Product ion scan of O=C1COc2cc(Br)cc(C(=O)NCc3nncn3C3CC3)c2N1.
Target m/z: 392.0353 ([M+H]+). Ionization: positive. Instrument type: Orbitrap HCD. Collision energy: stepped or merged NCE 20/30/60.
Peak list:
strong (>30%): 139.0975 [C6H11N4+]
medium (5-30%): 110.0710 [C5H8N3+] 119.0363 122.0710 [C6H8N3+] 253.9449 [C9H5BrNO3+] 392.0352 [C15H15BrN5O3+]
weak (<5%): 68.0492 70.0397 [C2H4N3+] 91.0413 97.0506 [C3H5N4+] 197.9547 [C7H5BrNO+] 215.9655
